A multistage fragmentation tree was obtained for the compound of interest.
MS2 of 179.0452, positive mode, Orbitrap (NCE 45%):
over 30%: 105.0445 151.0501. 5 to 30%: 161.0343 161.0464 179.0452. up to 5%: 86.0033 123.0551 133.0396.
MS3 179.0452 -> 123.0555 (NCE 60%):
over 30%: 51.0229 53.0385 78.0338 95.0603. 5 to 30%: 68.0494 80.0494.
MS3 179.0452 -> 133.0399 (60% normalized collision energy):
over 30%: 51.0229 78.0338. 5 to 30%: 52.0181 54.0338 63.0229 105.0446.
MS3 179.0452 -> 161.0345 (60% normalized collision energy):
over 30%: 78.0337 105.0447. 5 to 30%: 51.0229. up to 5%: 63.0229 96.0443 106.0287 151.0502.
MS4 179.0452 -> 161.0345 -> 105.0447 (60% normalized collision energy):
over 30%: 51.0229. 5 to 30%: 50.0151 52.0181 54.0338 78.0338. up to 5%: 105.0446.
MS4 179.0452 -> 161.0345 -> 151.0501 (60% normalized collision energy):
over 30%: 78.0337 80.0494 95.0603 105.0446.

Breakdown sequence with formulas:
C8H7N2O3+ -(C2O2)-> C6H7N2O+
C8H7N2O3+ -(CH2O2)-> C7H5N2O+
C8H7N2O3+ -(H2O)-> C8H5N2O2+ -(C2O2)-> C6H5N2+
{"adduct": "[M+H]+", "formula": "C8H6N2O3", "smiles": "[nH]1c(=O)[nH]c2cccc(C(=O)O)c12"}
